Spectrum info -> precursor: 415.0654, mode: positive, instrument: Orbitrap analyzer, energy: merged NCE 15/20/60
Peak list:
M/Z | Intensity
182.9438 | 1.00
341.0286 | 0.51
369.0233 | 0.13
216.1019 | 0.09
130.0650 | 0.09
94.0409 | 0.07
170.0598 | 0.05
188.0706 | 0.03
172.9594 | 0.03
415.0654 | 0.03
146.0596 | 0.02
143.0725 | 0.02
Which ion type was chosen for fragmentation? [M+H]+. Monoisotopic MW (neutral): 414.0579. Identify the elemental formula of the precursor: C20H20BrN2O3+. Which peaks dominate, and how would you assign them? 369.0233 C18H14BrN2O2+, 341.0286 C17H14BrN2O+, 182.9438 C7H4BrO+. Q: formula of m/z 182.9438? C7H4BrO+. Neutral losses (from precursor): C2H6O (ethanol) to 369.0233, C3H6O2 (C3H6O2 (methyl acetate or propionic acid)) to 341.0286. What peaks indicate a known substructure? 130.0650 = indolylmethyl (quinolinium). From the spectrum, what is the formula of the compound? C20H19BrN2O3. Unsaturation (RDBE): 12. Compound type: Benzenoids > Benzene and substituted derivatives. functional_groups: ester, amide, benzene ring, indole, aryl bromide. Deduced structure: CCOC(=O)C(Cc1c[nH]c2ccccc12)NC(=O)c1ccccc1Br.
